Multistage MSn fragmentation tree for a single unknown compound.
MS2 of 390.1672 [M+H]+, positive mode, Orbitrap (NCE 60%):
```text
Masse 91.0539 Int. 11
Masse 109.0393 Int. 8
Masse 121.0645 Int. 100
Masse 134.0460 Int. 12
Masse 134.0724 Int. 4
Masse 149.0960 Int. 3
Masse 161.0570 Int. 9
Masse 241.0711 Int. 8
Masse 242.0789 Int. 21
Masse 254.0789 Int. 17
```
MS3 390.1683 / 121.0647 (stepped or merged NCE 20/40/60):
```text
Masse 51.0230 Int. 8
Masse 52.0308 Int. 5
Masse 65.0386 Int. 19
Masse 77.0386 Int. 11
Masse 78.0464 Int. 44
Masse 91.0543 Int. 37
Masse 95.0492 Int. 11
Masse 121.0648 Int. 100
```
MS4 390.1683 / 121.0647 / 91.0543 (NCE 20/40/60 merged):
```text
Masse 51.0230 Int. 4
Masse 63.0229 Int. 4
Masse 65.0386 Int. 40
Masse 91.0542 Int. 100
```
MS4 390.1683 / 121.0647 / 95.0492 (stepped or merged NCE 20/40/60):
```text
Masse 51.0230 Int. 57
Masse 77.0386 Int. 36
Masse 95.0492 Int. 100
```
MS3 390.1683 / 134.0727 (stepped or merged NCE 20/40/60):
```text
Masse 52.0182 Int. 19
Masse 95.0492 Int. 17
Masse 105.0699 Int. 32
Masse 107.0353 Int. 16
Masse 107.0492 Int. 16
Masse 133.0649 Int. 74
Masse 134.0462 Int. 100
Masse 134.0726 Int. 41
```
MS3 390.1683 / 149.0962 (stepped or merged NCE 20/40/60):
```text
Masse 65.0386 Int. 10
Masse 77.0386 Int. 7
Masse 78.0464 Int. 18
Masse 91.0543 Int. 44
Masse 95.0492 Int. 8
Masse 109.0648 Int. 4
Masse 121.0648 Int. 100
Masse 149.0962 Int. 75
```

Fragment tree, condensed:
C20H20N7O2+, minus C12H11N7O gives C8H9O+, minus CH2O gives C7H7+
C20H20N7O2+, minus C12H11N7O gives C8H9O+, minus C2H2 gives C6H7O+
C20H20N7O2+, minus C11H10N7O gives C9H10O+
C20H20N7O2+, minus C10H7N7O gives C10H13O+
Which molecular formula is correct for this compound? C20H19N7O2
Enter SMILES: COc1ccc(CCCn2ncc3c2nc(N)n2nc(-c4ccco4)nc32)cc1
